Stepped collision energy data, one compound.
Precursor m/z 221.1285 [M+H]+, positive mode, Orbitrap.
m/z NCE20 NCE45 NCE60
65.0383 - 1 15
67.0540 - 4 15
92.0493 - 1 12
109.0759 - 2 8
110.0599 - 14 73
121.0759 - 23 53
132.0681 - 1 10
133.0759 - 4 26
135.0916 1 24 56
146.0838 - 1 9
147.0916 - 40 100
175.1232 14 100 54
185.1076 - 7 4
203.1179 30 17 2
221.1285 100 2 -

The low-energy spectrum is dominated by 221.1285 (C12H17N2O2+), the high-energy spectrum by 147.0916 (C9H11N2+).
1. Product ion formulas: 203.1179 C12H15N2O+; 175.1232 C11H15N2+; 147.0916 C9H11N2+; 135.0916 C8H11N2+; 133.0759 C8H9N2+; 121.0759 C7H9N2+; 110.0599 C6H8NO+; 92.0493 C6H6N+
2. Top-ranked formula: C12H16N2O2
3. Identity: 1-(5-METHYLPYRIDIN-2-YL)PIPERIDINE-3-CARBOXYLIC ACID
4. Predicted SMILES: Cc1ccc(N2CCCC(C(=O)O)C2)nc1
